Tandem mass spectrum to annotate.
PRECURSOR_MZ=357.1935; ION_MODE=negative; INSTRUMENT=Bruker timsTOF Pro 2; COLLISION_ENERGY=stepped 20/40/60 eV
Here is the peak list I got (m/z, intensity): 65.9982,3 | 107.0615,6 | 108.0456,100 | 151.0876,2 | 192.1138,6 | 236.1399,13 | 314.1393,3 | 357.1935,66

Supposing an [M-H]- ion, M works out to 357.1935 + 1.0073 = 358.2008 Da.
Of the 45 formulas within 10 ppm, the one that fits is C19H26N4O3 (+0.8 ppm, RDBE 9).
Fragment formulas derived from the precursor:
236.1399 C12H18N3O2-, loss of C7H7NO
192.1138 C10H14N3O-, loss of C9H11NO2
108.0456 C6H6NO-, loss of C13H19N3O2
107.0615 C6H7N2-, loss of C13H18N2O3
65.9982 C3NO-, loss of C16H25N3O2
Matched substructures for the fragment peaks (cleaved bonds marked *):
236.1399 *N(C(=O)c1n[nH]c2c1CC(C)OC2C)C(C)C
108.0456 *c1cc(C2CC2)on1
65.9982 *c1cc(*)on1
Result: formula C19H26N4O3, SMILES CC1Cc2c(C(=O)N(Cc3cc(C4CC4)on3)C(C)C)n[nH]c2C(C)O1
